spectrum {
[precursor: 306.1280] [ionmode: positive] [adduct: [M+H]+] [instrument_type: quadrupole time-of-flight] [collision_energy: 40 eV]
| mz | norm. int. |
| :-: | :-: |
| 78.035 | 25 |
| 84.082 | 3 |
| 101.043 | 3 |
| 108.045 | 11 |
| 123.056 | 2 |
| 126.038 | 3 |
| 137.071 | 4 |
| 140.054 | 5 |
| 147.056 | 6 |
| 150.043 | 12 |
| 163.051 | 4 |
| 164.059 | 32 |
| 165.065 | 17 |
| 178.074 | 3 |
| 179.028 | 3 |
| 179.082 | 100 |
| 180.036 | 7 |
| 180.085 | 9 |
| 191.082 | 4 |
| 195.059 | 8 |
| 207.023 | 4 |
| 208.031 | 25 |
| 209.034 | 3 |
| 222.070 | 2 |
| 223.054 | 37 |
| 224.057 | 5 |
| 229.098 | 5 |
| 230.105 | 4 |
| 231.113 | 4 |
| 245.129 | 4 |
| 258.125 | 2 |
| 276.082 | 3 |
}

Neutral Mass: 305.1198
Precursor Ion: C15H20N3O2S+
Fragments: 195.059 C9H11N2OS+, 180.036 C8H8N2OS+, 165.065 C8H9N2O2+, 164.059 C8H8N2O2+, 150.043 C7H6N2O2+, 147.056 C8H7N2O+, 108.045 C6H6NO+, 78.035 C5H4N+
Formula: C15H19N3O2S
Rdbe: 8
Groups: amide, methoxy, pyridine, thiazole
Smiles: COc1cccnc1N(C)C(=O)c1scnc1C(C)(C)C
Name: 4-tert-butyl-N-(3-methoxypyridin-2-yl)-N-methyl-1,3-thiazole-5-carboxamide
